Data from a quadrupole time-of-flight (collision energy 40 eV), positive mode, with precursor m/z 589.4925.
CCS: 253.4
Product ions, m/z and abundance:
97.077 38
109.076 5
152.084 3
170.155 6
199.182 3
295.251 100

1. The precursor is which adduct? [2M+H]+
2. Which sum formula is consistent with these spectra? C16H30N4O
3. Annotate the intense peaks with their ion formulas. 295.251 C16H31N4O+, 199.182 C11H23N2O+, 170.155 C10H20NO+, 109.076 C6H9N2+, 97.077 C5H9N2+
4. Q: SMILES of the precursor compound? Cc1n[nH]c(C)c1CNC(=O)N(CC(C)C)CC(C)(C)C
